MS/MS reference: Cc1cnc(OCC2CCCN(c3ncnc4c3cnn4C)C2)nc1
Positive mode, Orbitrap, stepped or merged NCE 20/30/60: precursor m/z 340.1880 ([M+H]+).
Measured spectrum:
**>30%** 176.0930 [C8H10N5+]	230.1401 [C12H16N5+]
**5-30%** 162.0773 [C7H8N5+]	202.1087 [C10H12N5+]	340.1878 [C17H22N7O+]
**<5%** 44.0495 [C2H6N+]	79.0541 [C6H7+]	81.0697 [C6H9+]
